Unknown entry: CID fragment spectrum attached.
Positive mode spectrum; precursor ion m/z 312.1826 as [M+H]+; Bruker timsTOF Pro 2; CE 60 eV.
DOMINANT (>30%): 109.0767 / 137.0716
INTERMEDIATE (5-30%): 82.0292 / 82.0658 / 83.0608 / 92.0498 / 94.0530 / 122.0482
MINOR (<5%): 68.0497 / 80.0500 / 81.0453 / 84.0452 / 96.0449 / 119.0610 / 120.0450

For [M+H]+ the neutral molecule weighs 312.1826 - 1.0073 = 311.1753.
21 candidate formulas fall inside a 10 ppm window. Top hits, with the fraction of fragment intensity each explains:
C14H22FN5O2 -1.4 ppm, 100%
C17H21N5O +2.3 ppm, 100%
C15H26N3O2P -3.0 ppm, 100%
C16H26ClN3O -3.6 ppm, 100%
Result: C17H21N5O (+2.3 ppm, RDBE 10). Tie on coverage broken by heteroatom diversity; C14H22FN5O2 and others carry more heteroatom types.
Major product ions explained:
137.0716 C7H9N2O+, loss of C10H13N3
119.0610 C7H7N2+, loss of C10H15N3O
109.0767 C6H9N2+, loss of C11H13N3O
94.0530 C5H6N2+, loss of C12H16N3O
92.0498 C6H6N+, loss of C11H16N4O
83.0608 C4H7N2+, loss of C13H15N3O
Thus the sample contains 3-ethyl-N-(1-ethyl-5-methyl-1H-1,3-benzodiazol-2-yl)-1-methyl-1H-pyrazole-4-carboxamide (C17H21N5O), drawn as CCc1nn(C)cc1C(=O)Nc1nc2cc(C)ccc2n1CC.
